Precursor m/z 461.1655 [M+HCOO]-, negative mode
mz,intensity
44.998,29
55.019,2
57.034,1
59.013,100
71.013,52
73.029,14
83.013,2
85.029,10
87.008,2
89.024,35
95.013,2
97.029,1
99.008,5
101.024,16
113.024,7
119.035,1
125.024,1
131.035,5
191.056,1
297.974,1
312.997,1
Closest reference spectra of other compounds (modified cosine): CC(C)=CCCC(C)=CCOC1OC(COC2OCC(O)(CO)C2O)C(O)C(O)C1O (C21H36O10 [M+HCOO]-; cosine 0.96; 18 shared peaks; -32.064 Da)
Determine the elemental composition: C19H28O10
Top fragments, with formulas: 113.024 C5H5O3-; 101.024 C4H5O3-; 89.024 C3H5O3-; 85.029 C4H5O2-; 73.029 C3H5O2-; 71.013 C3H3O2-; 59.013 C2H3O2-; 44.998 CHO2-
Degree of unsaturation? 6
What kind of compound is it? Carbohydrates and carbohydrate conjugates
Structure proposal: OCC1OC(OCCc2ccccc2)C(OC2OCC(O)C(O)C2O)C(O)C1O
Which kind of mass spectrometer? Orbitrap ID-X
Collision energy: NCE 60
